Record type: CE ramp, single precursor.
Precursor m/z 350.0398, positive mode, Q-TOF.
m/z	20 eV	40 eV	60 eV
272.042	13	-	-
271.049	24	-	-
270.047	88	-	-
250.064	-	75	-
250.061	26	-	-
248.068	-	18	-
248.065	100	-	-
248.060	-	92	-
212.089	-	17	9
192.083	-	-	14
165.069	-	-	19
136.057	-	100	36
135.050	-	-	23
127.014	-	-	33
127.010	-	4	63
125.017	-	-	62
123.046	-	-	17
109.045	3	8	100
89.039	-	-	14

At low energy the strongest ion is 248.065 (C14H12ClFN+), but at high energy 109.045 (C7H6F+) outgrows it.
Q: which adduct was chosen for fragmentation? [M+Na]+
Which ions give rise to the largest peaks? 270.047 C14H11ClFNNa+, 248.065 C14H12ClFN+, 136.057 C8H7FN+, 109.045 C7H6F+
Top-ranked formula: C15H15ClFNO2S
2D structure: CS(=O)(=O)Cc1cc(F)ccc1NCc1ccccc1Cl
